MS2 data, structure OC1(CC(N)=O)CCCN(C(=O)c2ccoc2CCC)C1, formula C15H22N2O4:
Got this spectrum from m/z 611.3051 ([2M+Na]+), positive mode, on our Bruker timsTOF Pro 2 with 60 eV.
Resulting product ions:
BEGIN PEAKS
• m/z 258.1100, Int. 20
• m/z 317.1484, Int. 100
END PEAKS
Ion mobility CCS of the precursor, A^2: 236.8
